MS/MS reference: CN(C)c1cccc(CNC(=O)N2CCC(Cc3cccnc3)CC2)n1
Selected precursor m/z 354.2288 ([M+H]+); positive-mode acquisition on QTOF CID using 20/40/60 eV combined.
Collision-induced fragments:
> 30 % at m/z 135.0920 [C8H11N2+] 178.0976 [C9H12N3O+].
5–30 % at m/z 92.0499 [C6H6N+] 94.0656 [C6H8N+] 106.0656 [C7H8N+] 177.1389 [C11H17N2+] 354.2291 [C20H28N5O+].
≤ 5 % at m/z 203.1181 [C12H15N2O+].
Collision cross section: 182.4
